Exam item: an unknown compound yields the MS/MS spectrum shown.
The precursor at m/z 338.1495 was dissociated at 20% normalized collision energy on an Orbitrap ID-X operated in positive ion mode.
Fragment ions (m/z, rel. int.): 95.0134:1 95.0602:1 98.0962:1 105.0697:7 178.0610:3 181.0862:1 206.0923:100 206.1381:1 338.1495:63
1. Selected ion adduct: [M+H]+
2. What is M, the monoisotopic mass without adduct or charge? 337.1426
3. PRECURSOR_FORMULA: C19H20N3O3+
4. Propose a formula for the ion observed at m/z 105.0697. C8H9+
5. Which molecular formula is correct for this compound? C19H19N3O3
6. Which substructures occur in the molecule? amide; benzene ring; pyrrolidine; furan
7. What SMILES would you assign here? Cc1ccccc1CC(=O)N1CCC(c2noc(-c3ccco3)n2)C1
